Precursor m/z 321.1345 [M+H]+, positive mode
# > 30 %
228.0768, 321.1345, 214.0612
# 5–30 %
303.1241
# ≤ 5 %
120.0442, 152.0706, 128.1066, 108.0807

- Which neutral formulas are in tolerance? C18H16N4O2 (-0.3 ppm), C9H18FN8O2P (-0.7 ppm), C12H23F3O4S (+1.0 ppm), C7H19ClF2N8O2 (-4.8 ppm); 27 CHNOPSFCl formulas within 5 ppm
- What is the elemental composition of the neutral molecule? C18H16N4O2
- What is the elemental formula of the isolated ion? C18H17N4O2+
- Assigned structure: Cc1ccc(NC(=O)c2[nH]cnc2C(=O)Nc2ccccc2)cc1
- Which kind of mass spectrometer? Orbitrap ID-X
- CE: NCE 20%
